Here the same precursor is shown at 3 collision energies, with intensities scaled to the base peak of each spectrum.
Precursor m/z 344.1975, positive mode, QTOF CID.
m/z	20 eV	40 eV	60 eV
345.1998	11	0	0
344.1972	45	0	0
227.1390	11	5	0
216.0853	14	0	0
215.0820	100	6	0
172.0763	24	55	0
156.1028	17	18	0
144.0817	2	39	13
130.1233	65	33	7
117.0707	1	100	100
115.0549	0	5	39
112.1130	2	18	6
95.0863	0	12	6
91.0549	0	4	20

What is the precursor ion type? [M+H]+
Which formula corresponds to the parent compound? C19H25N3O3
Can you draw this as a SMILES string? Cc1ccc(-c2nc(CNC(=O)N3CCC(C)(CO)CC3)co2)cc1
Which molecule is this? 4-(hydroxymethyl)-4-methyl-N-{[2-(4-methylphenyl)-1,3-oxazol-4-yl]methyl}piperidine-1-carboxamide
